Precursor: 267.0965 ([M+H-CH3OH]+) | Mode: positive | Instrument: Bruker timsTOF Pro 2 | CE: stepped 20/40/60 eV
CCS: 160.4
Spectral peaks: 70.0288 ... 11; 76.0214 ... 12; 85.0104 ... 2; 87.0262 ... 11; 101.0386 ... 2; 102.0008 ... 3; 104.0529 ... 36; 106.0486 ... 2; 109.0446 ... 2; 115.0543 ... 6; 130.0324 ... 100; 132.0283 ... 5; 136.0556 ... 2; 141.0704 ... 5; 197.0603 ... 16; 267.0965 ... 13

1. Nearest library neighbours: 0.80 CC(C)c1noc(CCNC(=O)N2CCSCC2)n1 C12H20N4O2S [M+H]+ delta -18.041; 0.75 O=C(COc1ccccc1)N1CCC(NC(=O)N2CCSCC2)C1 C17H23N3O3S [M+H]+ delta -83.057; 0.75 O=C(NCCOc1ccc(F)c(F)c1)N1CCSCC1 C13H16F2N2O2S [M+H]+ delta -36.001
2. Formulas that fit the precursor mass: C15H23O2PS (-0.7 ppm), C14H19FN2O2S (+1.0 ppm), C14H16F2N2O3 (+8.5 ppm); 35 CHNOPSFCl formulas within 10 ppm
3. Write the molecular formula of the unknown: C14H19FN2O2S
4. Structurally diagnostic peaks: 109.0446 = fluorobenzyl
5. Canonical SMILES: COC(CNC(=O)N1CCSCC1)c1ccc(F)cc1
